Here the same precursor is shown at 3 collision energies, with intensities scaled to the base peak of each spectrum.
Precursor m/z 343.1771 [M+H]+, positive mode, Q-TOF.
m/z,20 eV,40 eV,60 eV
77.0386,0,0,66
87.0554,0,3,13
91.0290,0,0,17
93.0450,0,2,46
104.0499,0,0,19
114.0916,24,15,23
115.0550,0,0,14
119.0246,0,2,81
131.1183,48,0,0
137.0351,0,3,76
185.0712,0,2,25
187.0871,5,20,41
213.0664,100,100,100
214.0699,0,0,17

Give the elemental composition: C18H22N4O3
Molecular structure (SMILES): N(CCNC(=O)Nc1ccnc(Oc2ccccc2)c1)C(=O)C(C)C
Identified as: 2-methyl-N-(2-{[(2-phenoxypyridin-4-yl)carbamoyl]amino}ethyl)propanamide
